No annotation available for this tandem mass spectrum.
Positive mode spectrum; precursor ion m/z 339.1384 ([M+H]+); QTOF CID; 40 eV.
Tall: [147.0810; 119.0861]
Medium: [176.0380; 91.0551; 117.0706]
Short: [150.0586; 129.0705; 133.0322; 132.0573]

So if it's [M+H]+, the molecule itself is 339.1384 - 1.0073 = 338.1311 Da.
Candidates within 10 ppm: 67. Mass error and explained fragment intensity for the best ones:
C11H17F3N6O3 -0.9 ppm, 100%
C14H16F2N6O2 +2.5 ppm, 100%
C16H22N2O4S +3.2 ppm, 100%
C9H17ClF2N10 +5.0 ppm, 100%
Peak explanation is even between C16H22N2O4S and C11H17F3N6O3. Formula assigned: C16H22N2O4S (+3.2 ppm, RDBE 7).
Assign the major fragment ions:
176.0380 C6H10NO3S+, loss of C10H13NO
147.0810 C10H11O+, loss of C6H12N2O3S
119.0861 C9H11+, loss of C7H12N2O4S
117.0706 C9H9+, loss of C7H14N2O4S
91.0551 C7H7+, loss of C9H16N2O4S; benzyl/tropylium
Interpreted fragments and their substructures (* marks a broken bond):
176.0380 *C(=O)N1CCC(S(C)(=O)=O)C1
147.0810 *C1CCOc2c(C)cccc21
91.0551 *c1cccc(C)c1*
Conclusion: 3-methanesulfonyl-N-[(4S)-8-methyl-3,4-dihydro-2H-1-benzopyran-4-yl]pyrrolidine-1-carboxamide, C16H22N2O4S, Cc1cccc2c1OCCC2NC(=O)N1CCC(S(C)(=O)=O)C1.
